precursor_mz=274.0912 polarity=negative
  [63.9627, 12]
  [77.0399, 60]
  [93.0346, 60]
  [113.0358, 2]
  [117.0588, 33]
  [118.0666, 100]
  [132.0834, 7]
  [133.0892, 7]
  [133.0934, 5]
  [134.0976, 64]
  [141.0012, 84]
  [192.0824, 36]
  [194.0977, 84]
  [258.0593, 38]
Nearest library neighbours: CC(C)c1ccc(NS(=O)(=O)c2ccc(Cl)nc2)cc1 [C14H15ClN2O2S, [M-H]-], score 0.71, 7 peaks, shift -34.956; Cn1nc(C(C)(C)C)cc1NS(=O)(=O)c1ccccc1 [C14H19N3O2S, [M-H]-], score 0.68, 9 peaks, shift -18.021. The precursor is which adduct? [M-H]-. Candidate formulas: C15H17NO2S (+1.7 ppm), C12H18FNO3S (-2.4 ppm), C10H18ClN5S (+4.8 ppm), C9H17ClF3N3O (-10.0 ppm); 25 CHNOPSFCl formulas within 10 ppm. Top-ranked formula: C15H17NO2S. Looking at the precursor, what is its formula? C15H16NO2S-. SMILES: S(=O)(=O)(Nc1ccc(C(C)C)cc1)c1ccccc1. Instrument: Bruker timsTOF Pro 2. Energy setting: 60 eV. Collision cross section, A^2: 166.9.
